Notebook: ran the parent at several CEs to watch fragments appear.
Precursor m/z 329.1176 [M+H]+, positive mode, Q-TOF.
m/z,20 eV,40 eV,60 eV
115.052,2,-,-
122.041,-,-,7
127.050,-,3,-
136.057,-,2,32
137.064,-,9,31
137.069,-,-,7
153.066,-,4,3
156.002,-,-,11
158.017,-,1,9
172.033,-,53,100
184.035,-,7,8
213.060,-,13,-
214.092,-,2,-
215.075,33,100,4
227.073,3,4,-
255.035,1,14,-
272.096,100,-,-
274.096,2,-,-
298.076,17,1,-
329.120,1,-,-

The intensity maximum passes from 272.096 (C12H16ClFN3O+) at low energy to 172.033 (C8H8ClFN+) at high energy.
Fragments: 298.076 C13H14ClFN3O2+, 272.096 C12H16ClFN3O+, 255.035 C11H9ClFN2O2+, 215.075 C10H13ClFN2+, 213.060 C10H11ClFN2+, 172.033 C8H8ClFN+, 156.002 C7H4ClFN+, 137.064 C8H8FN+
Formula: C14H18ClFN4O2
Smiles: CNC(=O)NCC(=O)N1CCN(c2ccc(F)cc2Cl)CC1
Name: 1-{2-[4-(2-chloro-4-fluorophenyl)piperazin-1-yl]-2-oxoethyl}-3-methylurea
